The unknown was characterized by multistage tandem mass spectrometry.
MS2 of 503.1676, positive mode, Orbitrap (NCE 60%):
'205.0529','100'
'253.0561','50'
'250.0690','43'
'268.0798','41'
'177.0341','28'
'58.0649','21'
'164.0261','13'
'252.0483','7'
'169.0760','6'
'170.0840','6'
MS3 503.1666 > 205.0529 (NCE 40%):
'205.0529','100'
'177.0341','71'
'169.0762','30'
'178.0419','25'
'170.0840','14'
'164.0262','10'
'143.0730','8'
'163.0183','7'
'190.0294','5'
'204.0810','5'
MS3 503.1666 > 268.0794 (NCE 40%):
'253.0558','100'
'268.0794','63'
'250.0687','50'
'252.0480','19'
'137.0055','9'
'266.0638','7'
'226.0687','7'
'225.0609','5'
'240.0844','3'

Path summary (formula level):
C28H28ClN4OS+ -(C17H18N2OS)-> C11H10ClN2+
C28H28ClN4OS+ -(C12H14ClN3)-> C16H14NOS+
Adduct	[M+H]+
Formula	C28H27ClN4OS
Smiles	Cc1ccc(NCCN(C)CCNc2ccnc3cc(Cl)ccc23)c2c(=O)c3ccccc3sc12
